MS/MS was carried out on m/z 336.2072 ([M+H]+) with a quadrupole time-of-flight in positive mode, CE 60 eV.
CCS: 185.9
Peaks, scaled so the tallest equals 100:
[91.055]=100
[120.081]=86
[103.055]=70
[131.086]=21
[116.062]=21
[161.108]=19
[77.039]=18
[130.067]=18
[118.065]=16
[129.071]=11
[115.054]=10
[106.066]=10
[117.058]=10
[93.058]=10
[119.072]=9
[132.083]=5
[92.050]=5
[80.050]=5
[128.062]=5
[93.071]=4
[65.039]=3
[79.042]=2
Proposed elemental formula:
C21H25N3O
What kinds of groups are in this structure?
amide; tertiary amine; benzene ring; pyridine; pyrrolidine
Candidate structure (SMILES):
O=C(CN1CCC(c2ccncc2)C1)NC1(c2ccccc2)CCC1
